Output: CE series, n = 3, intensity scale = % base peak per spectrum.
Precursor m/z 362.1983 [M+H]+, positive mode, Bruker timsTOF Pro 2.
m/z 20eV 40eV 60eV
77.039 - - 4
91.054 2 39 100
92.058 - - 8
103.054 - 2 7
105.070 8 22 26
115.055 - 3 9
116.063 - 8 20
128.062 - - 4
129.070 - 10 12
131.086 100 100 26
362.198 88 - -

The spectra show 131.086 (C10H11+) as the strongest signal at low energy, with 91.054 (C7H7+) taking its place at high energy.
formula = C21H23N5O
smiles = C(=O)(Cn1nnc(Cc2ccc(C)cc2)n1)NC(c1ccccc1)C1CC1
